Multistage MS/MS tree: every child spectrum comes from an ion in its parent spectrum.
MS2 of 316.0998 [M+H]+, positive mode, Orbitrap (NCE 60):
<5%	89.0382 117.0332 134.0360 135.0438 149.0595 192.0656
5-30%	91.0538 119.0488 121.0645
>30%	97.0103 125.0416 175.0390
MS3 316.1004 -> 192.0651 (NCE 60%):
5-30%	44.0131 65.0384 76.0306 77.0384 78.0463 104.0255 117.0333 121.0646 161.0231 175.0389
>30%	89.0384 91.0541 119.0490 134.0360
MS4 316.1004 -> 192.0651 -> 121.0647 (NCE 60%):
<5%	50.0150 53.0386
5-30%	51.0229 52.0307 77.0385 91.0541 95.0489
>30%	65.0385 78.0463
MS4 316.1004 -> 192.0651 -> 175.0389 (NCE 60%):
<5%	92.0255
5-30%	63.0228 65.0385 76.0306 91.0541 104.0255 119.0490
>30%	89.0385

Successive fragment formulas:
C17H18NO3S+ -(C7H8S)-> C10H10NO3+ -(C2HNO2)-> C8H9O+
C17H18NO3S+ -(C7H8S)-> C10H10NO3+ -(H3N)-> C10H7O3+
1. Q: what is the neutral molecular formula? C17H17NO3S
2. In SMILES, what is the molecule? c1ccc(OC)c2oc(C(=O)NC(C)Cc3cccs3)cc12
